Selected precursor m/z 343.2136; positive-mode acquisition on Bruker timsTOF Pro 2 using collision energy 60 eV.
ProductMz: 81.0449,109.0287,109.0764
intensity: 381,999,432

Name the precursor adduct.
[M+H]+
Formulas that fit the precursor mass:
C14H29F3N4S (-0.5 ppm), C19H26N4O2 (+2.2 ppm), C11H31ClN8S (-5.2 ppm), C24H26N2 (-9.6 ppm); 33 CHNOPSFCl formulas within 10 ppm
Q: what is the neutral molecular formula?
C19H26N4O2
Report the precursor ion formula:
C19H27N4O2+
List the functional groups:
amide; secondary amine; piperidine; furan; imidazole
Proposed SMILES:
CCn1ccnc1CN(C(=O)c1ccoc1C)C1CC12CCNCC2
